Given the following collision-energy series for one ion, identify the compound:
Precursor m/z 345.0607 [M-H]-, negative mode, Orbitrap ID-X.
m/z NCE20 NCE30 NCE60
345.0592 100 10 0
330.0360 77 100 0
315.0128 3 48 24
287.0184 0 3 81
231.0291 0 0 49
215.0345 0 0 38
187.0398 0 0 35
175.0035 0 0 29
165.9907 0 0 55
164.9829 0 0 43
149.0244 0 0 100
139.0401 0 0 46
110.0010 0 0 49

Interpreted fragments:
330.0360 C16H10O8-, 315.0128 C15H7O8-, 287.0184 C14H7O7-, 187.0398 C11H7O3-, 175.0035 C9H3O4-
What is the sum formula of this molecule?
C17H14O8
Which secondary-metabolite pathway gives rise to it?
Shikimates and Phenylpropanoids; Flavonoids
Proposed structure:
COc1c(O)cc2oc(-c3ccc(O)c(O)c3)c(OC)c(=O)c2c1O
Any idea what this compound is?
Axillarin
Producer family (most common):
Asteraceae
